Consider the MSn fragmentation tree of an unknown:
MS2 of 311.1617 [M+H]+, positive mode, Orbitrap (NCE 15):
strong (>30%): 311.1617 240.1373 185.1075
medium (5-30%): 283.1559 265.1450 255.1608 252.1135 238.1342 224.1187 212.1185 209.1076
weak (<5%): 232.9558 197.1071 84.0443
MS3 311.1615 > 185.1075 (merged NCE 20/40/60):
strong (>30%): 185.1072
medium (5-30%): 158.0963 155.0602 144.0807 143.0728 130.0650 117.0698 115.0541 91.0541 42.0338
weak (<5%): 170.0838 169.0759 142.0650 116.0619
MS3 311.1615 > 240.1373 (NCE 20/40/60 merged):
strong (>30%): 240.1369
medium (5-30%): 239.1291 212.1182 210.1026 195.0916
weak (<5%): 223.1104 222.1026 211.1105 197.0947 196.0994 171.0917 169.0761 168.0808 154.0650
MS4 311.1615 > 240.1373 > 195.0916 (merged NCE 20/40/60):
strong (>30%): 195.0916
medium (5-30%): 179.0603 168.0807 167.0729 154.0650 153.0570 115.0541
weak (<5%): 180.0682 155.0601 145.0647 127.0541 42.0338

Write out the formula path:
C16H19N6O+ -(C4H6N4O)-> C12H13N2+
Q: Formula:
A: C16H18N6O
Q: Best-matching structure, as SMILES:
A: Cn1cc(-c2ccc(CCNC(=O)c3cn(C)nn3)cc2)cn1
